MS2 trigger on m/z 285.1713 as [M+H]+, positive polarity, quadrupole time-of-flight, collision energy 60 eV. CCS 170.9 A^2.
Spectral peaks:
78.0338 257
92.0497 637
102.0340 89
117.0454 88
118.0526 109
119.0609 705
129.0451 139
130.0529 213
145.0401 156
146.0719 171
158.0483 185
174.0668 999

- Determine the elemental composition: C16H20N4O
- Compound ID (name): 1-(2-{2-azabicyclo[2.2.2]octane-2-carbonyl}imidazo[1,2-a]pyridin-6-yl)methanamine
- Write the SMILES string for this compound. C12CCC(CC1)CN2C(=O)c1cn2cc(CN)ccc2n1
